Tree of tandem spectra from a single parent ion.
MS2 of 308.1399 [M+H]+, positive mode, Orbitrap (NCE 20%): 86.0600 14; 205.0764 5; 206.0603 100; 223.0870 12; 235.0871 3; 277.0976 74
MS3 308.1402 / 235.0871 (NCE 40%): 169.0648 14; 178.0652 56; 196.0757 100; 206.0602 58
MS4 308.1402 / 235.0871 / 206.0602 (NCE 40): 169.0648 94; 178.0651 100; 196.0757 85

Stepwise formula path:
C18H18N3O2+, minus C3H7NO gives C15H11N2O+, minus CH3N gives C14H8NO+
Chemical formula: C18H17N3O2
Proposed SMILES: CNC(=O)CCNC(=O)c1ccccc1-c1ccccc1C#N
